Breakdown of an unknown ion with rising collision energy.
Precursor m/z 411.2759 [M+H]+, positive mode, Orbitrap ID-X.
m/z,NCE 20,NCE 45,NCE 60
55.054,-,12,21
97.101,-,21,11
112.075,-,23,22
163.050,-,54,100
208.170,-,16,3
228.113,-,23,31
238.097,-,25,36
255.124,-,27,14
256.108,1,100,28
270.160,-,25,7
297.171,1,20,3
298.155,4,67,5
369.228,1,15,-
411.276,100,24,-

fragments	369.228 C21H29N4O2+; 298.155 C17H20N3O2+; 297.171 C17H21N4O+; 270.160 C16H20N3O+; 256.108 C14H14N3O2+; 255.124 C14H15N4O+; 238.097 C14H12N3O+; 228.113 C13H14N3O+
formula	C24H34N4O2
smiles	CCCOc1nc2ccccc2nc1N1CCCC(C(=O)NC2CCCCC2C)C1
